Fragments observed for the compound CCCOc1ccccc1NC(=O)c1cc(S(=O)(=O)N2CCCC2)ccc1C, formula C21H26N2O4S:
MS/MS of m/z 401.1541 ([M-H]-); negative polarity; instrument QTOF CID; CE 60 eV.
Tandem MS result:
- S (>30%): 134.027,224.072
- M (5-30%): 63.963,64.970,131.037,146.024,181.066,207.068
Collision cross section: 195.5
